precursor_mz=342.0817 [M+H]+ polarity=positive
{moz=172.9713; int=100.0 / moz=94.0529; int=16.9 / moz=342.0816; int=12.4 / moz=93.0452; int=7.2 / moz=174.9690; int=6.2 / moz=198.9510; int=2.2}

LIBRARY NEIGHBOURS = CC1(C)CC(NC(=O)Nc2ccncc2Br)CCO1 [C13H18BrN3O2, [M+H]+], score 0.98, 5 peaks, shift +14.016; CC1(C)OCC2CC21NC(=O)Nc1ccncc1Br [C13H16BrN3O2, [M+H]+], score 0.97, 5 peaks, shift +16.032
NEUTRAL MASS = 341.0739
FORMULA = C14H20BrN3O2
FRAGMENTS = 172.9713 C5H6BrN2+, 94.0529 C5H6N2+, 93.0452 C5H5N2+
SMILES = CC1(C)CC(NC(=O)Nc2ccncc2Br)C(C)(C)O1
INSTRUMENT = Bruker timsTOF Pro 2
COLLISION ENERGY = 20/40/60 eV combined
CCS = 179.9
